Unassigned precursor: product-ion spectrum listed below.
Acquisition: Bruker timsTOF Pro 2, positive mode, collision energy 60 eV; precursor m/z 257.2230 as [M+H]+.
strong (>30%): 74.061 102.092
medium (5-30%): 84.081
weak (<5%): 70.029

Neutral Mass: 256.2151
Precursor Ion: C14H29N2O2+
Fragments: 102.092 C5H12NO+, 84.081 C5H10N+, 74.061 C3H8NO+
Formula: C14H28N2O2
Rdbe: 2
Groups: urea
Smiles: CCCCC(CCC)NC(=O)N1CCCOCC1
